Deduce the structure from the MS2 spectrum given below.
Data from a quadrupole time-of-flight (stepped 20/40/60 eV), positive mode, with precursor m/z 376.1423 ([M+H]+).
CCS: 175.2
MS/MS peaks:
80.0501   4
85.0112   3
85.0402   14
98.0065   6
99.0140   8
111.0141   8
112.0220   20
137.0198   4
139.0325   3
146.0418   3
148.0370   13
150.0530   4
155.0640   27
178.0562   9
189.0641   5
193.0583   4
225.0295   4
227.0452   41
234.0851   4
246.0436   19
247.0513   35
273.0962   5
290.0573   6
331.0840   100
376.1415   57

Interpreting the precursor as [M+H]+ gives M = 376.1423 - 1.0073, i.e. 375.1350 Da.
Mass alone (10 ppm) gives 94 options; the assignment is C15H20F3N5OS, error +2.6 ppm, RDBE 7.
Product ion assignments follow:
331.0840 C13H14F3N4OS+, loss of dimethylamine or ethylamine (C2H7N)
247.0513 C10H10F3N2S+, loss of C5H11N3O
227.0452 C10H9F2N2S+, loss of C5H12FN3O
155.0640 C7H11N2S+, loss of C8H10F3N3O
112.0220 C5H6NS+, loss of C10H15F3N4O
ID: Cc1noc(C2(C(F)(F)F)CCN(Cc3ncc(CN(C)C)s3)C2)n1  FORMULA: C15H20F3N5OS
